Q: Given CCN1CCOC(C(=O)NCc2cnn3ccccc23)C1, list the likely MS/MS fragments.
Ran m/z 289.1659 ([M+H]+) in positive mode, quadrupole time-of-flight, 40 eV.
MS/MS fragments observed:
78.0339	3
104.0497	14
114.0921	5
131.0609	100
Collision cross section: 173.3
